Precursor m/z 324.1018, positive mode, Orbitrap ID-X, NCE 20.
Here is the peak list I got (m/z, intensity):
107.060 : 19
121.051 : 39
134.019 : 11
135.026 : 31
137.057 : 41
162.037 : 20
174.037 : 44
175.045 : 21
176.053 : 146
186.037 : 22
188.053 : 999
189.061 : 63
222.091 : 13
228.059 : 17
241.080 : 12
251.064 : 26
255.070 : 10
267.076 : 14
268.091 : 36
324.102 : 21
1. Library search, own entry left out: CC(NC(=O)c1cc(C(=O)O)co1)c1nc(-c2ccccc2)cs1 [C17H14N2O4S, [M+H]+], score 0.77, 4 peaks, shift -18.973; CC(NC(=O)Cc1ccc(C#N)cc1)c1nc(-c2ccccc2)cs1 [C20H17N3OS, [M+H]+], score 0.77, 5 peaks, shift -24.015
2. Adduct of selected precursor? [M+H]+
3. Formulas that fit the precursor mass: C14H14F5NO2 (+0.2 ppm), C13H15FN5O2P (-0.7 ppm), C17H14ClN5 (+2.3 ppm), C15H13N7S (-2.4 ppm), C19H14FNO3 (-3.9 ppm); 34 CHNOPSFCl formulas within 5 ppm
4. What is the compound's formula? C15H13N7S
5. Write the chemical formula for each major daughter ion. 189.061 C11H11NS+; 188.053 C11H10NS+; 176.053 C10H10NS+; 174.037 C10H8NS+; 137.057 C4H5N6+
6. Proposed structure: c1sc(CCNc2ccc3nnnn3n2)nc1-c1ccccc1
